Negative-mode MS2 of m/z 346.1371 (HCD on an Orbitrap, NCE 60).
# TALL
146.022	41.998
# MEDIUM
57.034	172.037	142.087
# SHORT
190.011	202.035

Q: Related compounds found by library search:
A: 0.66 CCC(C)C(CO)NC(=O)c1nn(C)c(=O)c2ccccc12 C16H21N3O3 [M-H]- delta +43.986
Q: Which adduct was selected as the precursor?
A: [M-H]-
Q: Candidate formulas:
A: C10H21ClF3N7O (-1.3 ppm), C19H23FNO2P (-1.9 ppm), C11H19F2N9S (-2.4 ppm), C15H26ClN3O2S (+2.7 ppm), C15H20F3N3O3 (-3.7 ppm); 33 CHNOPSFCl formulas within 5 ppm
Q: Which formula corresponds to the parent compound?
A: C15H20F3N3O3
Q: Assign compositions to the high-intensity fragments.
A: 146.022 C6H3F3N-, 142.087 C7H12NO2-, 57.034 C3H5O-, 41.998 CNO-
Q: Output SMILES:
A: CC1COCC(CO)(CNC(=O)c2ccnc(C(F)(F)F)c2)N1C
